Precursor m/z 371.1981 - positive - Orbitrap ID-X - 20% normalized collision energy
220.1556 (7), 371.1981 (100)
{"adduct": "[M+H]+", "candidate_formulas": "C14H23F5N6 (+1.0 ppm), C11H24F6N6O (-2.0 ppm), C19H23FN6O (-2.5 ppm); 31 CHNOPSFCl formulas within 5 ppm", "formula": "C19H23FN6O", "fragments": "220.1556 C11H18N5+", "rdbe": "11", "smiles": "CC1CN=C2C=C(N3CCN(C(=O)NCc4cccc(F)c4)CC3)N=CN21", "name": "N-[(3-FLUOROPHENYL)METHYL]-4-{3-METHYL-2H,3H-IMIDAZO[1,2-C]PYRIMIDIN-7-YL}PIPERAZINE-1-CARBOXAMIDE"}
